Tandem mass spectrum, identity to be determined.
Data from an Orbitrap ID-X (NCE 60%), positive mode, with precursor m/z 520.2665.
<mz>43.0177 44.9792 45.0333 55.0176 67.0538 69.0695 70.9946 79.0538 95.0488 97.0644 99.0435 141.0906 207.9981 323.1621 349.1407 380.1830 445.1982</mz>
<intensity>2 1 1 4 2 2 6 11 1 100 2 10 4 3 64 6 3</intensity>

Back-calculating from [M+H]+, 520.2665 - 1.0073 yields a neutral mass of 519.2592 Da.
Exam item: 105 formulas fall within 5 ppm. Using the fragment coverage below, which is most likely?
C27H33N7O4 -0.3 ppm, 97%
C27H41N3O3S2 +0.6 ppm, 98%
C29H36F3NO4 -0.8 ppm, 99%
C25H43FNO5PS +1.7 ppm, 99%
Candidate C27H33N7O4 preferred (-0.3 ppm, RDBE 15); candidates such as C29H36F3NO4 achieve the same coverage only with more heteroatom kinds.
Proposed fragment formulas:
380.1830 C19H22N7O2+, loss of C8H12O2
349.1407 C18H17N6O2+, loss of C9H17NO2
323.1621 C17H19N6O+, loss of C10H15NO3
141.0906 C8H13O2+, loss of C19H21N7O2
97.0644 C6H9O+, loss of C21H25N7O3
79.0538 C6H7+, loss of C21H27N7O4
55.0176 C3H3O+, loss of C24H31N7O3
Assigned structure C(=O)(NC)Nc1ccc(-c2nc(N3CC4CCC(C3)O4)c3cnn(C4CCC5(CC4)OCCO5)c3n2)cc1; molecular formula C27H33N7O4.
Name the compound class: Benzene and substituted derivatives / N-phenylureas
